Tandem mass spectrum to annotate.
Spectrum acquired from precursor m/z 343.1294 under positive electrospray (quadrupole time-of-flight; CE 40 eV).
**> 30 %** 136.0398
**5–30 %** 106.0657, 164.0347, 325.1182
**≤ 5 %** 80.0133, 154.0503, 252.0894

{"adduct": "[M+H]+", "neutral_mass": "342.1216", "precursor_ion": "C18H19N2O5+", "fragments": "325.1182 C18H17N2O4+; 164.0347 C8H6NO3+; 136.0398 C7H6NO2+", "neutral_losses": "H2O (water) to 325.1182", "formula": "C18H18N2O5", "rdbe": "11", "groups": "carboxylic acid; amide; benzene ring; pyridine", "name": "3-(4-{2H,3H-[1,4]dioxino[2,3-b]pyridine-6-amido}phenyl)-2-methylpropanoic acid", "smiles": "CC(Cc1ccc(NC(=O)c2ccc3c(n2)OCCO3)cc1)C(=O)O"}
